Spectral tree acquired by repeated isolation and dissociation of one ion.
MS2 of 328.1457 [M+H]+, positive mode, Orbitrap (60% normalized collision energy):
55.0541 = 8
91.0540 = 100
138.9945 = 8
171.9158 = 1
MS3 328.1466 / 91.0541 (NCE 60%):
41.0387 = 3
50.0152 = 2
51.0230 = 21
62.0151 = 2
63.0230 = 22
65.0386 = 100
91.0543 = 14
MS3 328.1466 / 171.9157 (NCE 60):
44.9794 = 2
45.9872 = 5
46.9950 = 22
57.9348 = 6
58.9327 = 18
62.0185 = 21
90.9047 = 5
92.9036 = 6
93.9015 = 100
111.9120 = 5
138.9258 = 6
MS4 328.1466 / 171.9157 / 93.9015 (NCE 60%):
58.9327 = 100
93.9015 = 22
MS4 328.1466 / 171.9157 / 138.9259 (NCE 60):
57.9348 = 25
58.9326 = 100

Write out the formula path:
C20H23ClNO+, minus C13H16ClNO gives C7H7+
What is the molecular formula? C20H22ClNO. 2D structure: O=C(c1ccc(Cl)cc1)N(Cc1ccccc1)C1CCCCC1. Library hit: FPS-ZM1.
